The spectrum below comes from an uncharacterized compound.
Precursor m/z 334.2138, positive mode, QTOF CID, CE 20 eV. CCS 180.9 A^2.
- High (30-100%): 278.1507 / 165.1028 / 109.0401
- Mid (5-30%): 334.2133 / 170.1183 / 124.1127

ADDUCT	[M+H]+
FORMULA	C18H27N3O3
SMILES	Cc1c(C(=O)N2C(C(=O)O)CC3CCCCC32)cnn1C(C)(C)C
